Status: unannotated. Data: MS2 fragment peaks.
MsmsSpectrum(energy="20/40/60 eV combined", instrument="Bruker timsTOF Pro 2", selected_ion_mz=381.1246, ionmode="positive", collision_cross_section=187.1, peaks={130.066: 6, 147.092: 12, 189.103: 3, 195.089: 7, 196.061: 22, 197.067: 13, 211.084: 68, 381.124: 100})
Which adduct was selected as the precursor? [M+Na]+
Give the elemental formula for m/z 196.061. C10H9N2NaO+
For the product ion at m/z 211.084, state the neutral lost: C8H10O2S
Best-fit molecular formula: C19H22N2O3S
Predicted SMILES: CCc1ccc(S(=O)(=O)N2CCCc3cccc(NC(C)=O)c32)cc1
